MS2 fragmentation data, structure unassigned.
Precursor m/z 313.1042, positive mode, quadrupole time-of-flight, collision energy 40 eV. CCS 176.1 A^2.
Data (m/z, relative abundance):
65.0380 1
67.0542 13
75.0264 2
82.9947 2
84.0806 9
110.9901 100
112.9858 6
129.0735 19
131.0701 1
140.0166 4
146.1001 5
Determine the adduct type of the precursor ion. [M+H]+
Which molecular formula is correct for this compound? C14H20N2O2S2
Structural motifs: amide; thioether; thiophene
Top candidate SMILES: c1(C(=O)NCC(=O)NC2CCCC2SCC)cccs1
